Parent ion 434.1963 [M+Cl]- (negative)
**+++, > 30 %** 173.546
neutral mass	399.2270
candidate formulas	C21H29N5O3 (-0.4 ppm), C16H30ClN9O (+1.8 ppm), C21H32ClF2N3 (+4.0 ppm); 26 CHNOPSFCl formulas within 5 ppm
formula	C21H29N5O3
instrument	Orbitrap ID-X
collision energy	stepped or merged NCE 15/20/60
